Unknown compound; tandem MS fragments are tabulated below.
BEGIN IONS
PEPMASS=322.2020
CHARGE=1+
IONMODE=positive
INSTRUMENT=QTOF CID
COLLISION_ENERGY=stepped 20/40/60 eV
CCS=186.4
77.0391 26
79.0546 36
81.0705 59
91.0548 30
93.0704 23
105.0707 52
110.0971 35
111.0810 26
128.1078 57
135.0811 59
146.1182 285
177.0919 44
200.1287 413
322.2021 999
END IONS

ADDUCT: [M+H]+
FORMULA: C18H27NO4
GROUPS: amide; alcohol; benzene ring; pyrrolidine
SMILES: Cc1ccc(OCCC(=O)N2CC(CO)C(CCO)C2)cc1C
